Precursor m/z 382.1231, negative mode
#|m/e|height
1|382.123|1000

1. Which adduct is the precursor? [M-H]-
2. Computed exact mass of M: 383.1304
3. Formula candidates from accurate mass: C20H21N3O3S (0.0 ppm), C16H25F3NO2PS (+2.1 ppm), C18H26NO4PS (-4.3 ppm); 61 CHNOPSFCl formulas within 5 ppm
4. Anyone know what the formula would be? C20H21N3O3S
5. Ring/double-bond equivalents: 12
6. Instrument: Orbitrap ID-X
7. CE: 20% (normalized)
